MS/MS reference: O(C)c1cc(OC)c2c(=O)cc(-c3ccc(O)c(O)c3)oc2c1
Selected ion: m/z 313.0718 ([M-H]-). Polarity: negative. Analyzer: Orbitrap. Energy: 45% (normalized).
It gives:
(133.0288 | 100); (255.0290 | 17) <C14H7O5->; (269.0447 | 26) <C15H9O5->; (270.0526 | 13) <C15H10O5->; (283.0240 | 31) <C15H7O6->; (297.0397 | 32) <C16H9O6->; (298.0475 | 82) <C16H10O6->; (313.0710 | 21) <C17H13O6->
